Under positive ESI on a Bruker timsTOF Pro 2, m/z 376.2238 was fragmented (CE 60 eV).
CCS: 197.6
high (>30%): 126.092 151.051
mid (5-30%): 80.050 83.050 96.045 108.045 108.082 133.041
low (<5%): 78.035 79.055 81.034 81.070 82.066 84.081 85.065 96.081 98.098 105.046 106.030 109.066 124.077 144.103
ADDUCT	[M+H]+
FORMULA	C20H29N3O4
NAME	2-[1-({[6-(cyclohexyloxy)pyridin-3-yl]methyl}carbamoyl)piperidin-3-yl]acetic acid
SMILES	O=C(O)CC1CCCN(C(=O)NCc2ccc(OC3CCCCC3)nc2)C1
